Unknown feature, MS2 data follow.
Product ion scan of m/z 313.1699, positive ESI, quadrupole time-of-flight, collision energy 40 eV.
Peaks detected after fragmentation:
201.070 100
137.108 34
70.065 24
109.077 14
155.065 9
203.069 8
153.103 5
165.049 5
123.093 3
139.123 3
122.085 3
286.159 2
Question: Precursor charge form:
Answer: [M+H]+
Question: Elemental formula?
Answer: C14H24N4O2S
Question: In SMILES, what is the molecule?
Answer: CCc1nn(C)c(CC)c1S(=O)(=O)NC(C#N)C(C)(C)C
